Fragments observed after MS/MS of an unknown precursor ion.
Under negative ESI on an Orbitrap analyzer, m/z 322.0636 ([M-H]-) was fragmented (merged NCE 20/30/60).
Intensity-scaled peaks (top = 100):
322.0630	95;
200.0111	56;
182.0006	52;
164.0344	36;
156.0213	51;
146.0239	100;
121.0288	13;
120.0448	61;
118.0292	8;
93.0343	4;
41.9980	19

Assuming [M-H]-, what neutral mass results? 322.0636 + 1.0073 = 323.0709 Da.
Accurate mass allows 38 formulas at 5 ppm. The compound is C16H15ClFNO3 (-4.9 ppm, 9 rings plus double bonds).
Given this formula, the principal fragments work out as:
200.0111 C8H7ClNO3-, loss of C8H7F
182.0006 C8H5ClNO2-, loss of C8H9FO
164.0344 C8H6NO3-, loss of C8H8ClF
156.0213 C7H7ClNO-, loss of C9H7FO2
146.0239 C8H4NO2-, loss of C8H10ClFO
120.0448 C7H6NO-, loss of C9H8ClFO2
41.9980 CNO-, loss of C15H14ClFO2; cyanate
Fragment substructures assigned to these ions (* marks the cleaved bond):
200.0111 *OC(=O)NCc1ccc(Cl)c(O)c1
182.0006 *C(=O)NCc1ccc(Cl)c(O)c1
164.0344 *OC(=O)NCc1ccc(*)c(O)c1
156.0213 *NCc1ccc(Cl)c(O)c1
It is 4-FLUOROPHENETHYL 4-CHLORO-3-HYDROXYBENZYLCARBAMATE, C16H15ClFNO3; SMILES string O=C(NCc1ccc(Cl)c(O)c1)OCCc1ccc(F)cc1.
